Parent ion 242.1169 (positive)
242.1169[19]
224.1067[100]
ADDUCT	[M+H]+
FORMULA	C15H15NO2
FRAGMENTS	224.1067 C15H14NO+
CLASS	Benzenoids > Benzene and substituted derivatives > Benzoic acids and derivatives
NAME	mefenamic acid
SMILES	c1ccc(C)c(C)c1Nc1ccccc1C(=O)O
INSTRUMENT	Orbitrap ID-X
COLLISION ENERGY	15% (normalized)
